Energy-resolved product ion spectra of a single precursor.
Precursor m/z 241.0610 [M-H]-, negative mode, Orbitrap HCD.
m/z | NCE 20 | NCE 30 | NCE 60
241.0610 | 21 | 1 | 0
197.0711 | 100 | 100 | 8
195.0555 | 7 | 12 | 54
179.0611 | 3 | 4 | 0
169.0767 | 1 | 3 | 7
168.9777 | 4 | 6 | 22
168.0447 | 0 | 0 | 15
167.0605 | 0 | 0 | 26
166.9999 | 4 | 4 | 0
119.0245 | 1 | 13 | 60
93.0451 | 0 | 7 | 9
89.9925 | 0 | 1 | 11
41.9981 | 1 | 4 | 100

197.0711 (C12H9N2O-) is most intense at low collision energy but is overtaken by 41.9981 (CNO-) at high collision energy.
Top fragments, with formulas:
197.0711 C12H9N2O-; 195.0555 C12H7N2O-; 167.0605 C11H7N2-; 119.0245 C6H3N2O-; 41.9981 CNO-
What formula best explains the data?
C13H10N2O3
Which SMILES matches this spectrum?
O=C(Nc1cnccc1C(=O)O)c1ccccc1
Title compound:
3-benzamidopyridine-4-carboxylic acid
